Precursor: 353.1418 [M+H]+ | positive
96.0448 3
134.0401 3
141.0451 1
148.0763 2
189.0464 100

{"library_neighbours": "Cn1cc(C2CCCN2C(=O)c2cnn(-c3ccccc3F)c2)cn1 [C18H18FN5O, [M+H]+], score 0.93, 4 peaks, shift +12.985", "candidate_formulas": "C15H26Cl2F4 (-0.7 ppm), C19H17FN4O2 (+2.8 ppm), C15H22F2O7 (+3.3 ppm), C16H23F3O3S (+7.2 ppm); 80 CHNOPSFCl formulas within 10 ppm", "formula": "C19H17FN4O2", "precursor_ion": "C19H18FN4O2+", "fragments": "189.0464 C10H6FN2O+, 96.0448 C5H6NO+", "groups": "amide; benzene ring; pyridine; pyrrolidine; pyrazole; aryl fluoride", "smiles": "O=C(c1ccn(-c2ccccc2F)n1)N1CCC(Oc2ccccn2)C1", "instrument": "Bruker timsTOF Pro 2", "collision_energy": "40 eV", "ccs": "184.2"}
